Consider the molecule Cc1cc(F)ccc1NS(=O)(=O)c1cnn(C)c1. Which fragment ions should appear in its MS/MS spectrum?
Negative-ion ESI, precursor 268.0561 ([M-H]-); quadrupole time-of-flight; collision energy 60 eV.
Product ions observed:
<pre>
79.030   3 (C4H3N2-)
80.039   2
81.047   100
110.041   11 (C6H5FN-)
134.042   3
138.036   2
</pre>
CCS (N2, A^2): 157.2
